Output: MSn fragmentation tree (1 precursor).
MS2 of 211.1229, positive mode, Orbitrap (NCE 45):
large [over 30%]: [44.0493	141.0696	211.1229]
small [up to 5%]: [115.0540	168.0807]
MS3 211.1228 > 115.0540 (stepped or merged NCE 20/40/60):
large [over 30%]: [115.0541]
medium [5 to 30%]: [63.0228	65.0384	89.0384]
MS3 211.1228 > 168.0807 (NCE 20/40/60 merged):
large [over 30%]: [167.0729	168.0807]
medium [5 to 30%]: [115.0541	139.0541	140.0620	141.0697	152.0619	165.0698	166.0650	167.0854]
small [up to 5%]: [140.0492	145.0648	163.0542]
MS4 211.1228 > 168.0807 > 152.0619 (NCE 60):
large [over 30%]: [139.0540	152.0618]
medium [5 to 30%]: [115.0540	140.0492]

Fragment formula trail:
C14H15N2+ -(C2H5N)-> C12H10N+ -(H2N)-> C12H8+
1. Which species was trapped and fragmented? [M+H]+
2. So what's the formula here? C14H14N2
3. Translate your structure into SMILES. c1ccc2c(CC3=NCCN3)cccc2c1
4. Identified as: naphazoline
